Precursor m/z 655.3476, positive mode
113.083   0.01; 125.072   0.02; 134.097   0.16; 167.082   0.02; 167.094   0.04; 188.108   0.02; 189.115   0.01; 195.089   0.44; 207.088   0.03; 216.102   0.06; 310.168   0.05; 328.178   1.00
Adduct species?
[2M+H]+
Formula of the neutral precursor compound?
C17H21N5O2
Assigned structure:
Cc1cccc(N2CC(C(=O)Nc3nnn(C)c3C)CC2=O)c1C
MS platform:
Bruker timsTOF Pro 2
Energy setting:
stepped 20/40/60 eV
Collision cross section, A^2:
245.7
